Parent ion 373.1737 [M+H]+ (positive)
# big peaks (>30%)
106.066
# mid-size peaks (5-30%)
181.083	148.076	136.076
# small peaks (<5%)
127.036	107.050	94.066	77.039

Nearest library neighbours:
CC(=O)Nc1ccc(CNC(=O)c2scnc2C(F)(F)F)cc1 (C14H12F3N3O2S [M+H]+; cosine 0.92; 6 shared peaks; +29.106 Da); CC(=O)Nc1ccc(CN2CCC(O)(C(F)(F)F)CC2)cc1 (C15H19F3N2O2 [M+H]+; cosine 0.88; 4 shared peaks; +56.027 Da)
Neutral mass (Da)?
372.1649
Which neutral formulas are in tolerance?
C16H25F5N2S (+1.5 ppm), C21H22F2N2O2 (+4.0 ppm), C11H26FN6O5P (-5.9 ppm), C13H21F5N6O (-8.8 ppm); 79 CHNOPSFCl formulas within 10 ppm
Predicted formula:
C21H22F2N2O2
Which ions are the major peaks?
181.083 C11H11F2+, 127.036 C7H5F2+, 94.066 C6H8N+
SMILES:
CC(=O)Nc1ccc(CNC(=O)C2(c3cc(F)cc(F)c3)CCCC2)cc1
Instrument:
Bruker timsTOF Pro 2
CE:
40 eV
